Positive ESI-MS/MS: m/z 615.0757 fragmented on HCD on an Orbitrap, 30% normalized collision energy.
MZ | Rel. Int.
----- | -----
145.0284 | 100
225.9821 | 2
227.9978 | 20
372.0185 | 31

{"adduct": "[M+H]+", "formula": "C29H24Cl2N2O7S", "fragments": "372.0185 C19H12Cl2NO3+; 227.9978 C10H8Cl2NO+; 145.0284 C9H5O2+", "rdbe": "18", "class": "Amino acids, peptides, and analogues", "name": "Lifitegrast", "smiles": "CS(=O)(=O)c1cccc(CC(NC(=O)c2c(Cl)cc3c(c2Cl)CCN(C(=O)c2ccc4ccoc4c2)C3)C(=O)O)c1"}
